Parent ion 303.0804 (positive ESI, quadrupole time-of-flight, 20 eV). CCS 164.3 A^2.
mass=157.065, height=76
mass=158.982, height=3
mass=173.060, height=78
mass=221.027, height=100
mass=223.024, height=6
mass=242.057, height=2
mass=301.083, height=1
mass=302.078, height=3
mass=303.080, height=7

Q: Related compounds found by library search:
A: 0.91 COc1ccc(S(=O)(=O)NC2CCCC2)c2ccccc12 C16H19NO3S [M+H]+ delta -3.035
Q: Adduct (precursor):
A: [M+H]+
Q: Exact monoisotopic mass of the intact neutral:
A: 302.0725
Q: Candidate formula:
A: C15H14N2O3S
Q: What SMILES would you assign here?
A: COc1ccc(S(=O)(=O)n2ccnc2C)c2ccccc12
